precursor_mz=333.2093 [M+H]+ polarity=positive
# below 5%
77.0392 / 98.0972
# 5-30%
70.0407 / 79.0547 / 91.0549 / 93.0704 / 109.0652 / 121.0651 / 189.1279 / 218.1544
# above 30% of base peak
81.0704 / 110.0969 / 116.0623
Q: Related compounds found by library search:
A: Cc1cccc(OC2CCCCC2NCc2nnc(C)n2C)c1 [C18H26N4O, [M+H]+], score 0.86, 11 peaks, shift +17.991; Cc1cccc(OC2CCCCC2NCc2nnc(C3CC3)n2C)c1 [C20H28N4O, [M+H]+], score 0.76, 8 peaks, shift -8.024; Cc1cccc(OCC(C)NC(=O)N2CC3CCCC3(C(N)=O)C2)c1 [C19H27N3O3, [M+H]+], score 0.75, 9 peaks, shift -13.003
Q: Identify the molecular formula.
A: C18H25FN4O
Q: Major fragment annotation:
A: 116.0623 C4H7FN3+; 110.0969 C7H12N+; 81.0704 C6H9+
Q: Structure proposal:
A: Cc1cccc(OC2CCCCC2NCc2ncnn2CCF)c1
Q: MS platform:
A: Bruker timsTOF Pro 2
Q: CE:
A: 40 eV
Q: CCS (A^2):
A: 182.8
